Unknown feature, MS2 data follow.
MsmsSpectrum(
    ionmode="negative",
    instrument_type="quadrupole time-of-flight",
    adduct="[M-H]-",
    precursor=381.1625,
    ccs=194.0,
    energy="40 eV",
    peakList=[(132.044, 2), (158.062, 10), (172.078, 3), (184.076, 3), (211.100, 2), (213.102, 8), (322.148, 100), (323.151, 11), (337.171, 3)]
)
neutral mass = 382.1693
precursor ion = C22H22FN2O3-
fragments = 213.102 C13H13N2O-; 184.076 C12H10NO-
formula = C22H23FN2O3
rdbe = 12
groups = carboxylic acid, methoxy, tertiary amine, benzene ring, indole, piperidine, aryl fluoride
smiles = c1cc(F)ccc1C(C(=O)O)N1CCC(c2c[nH]c3ccc(OC)cc23)CC1
